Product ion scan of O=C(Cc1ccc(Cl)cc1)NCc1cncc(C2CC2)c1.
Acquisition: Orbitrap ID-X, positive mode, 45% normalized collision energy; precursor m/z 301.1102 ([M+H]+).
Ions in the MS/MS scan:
HIGH, >30%: m/z 132.080,149.107,301.111
MID, 5-30%: m/z 105.070,117.057,125.015,131.073,133.088,147.091,283.100
LOW, <5%: m/z 79.054,83.060,115.054,120.080,130.065,148.099,150.091,158.084,171.092
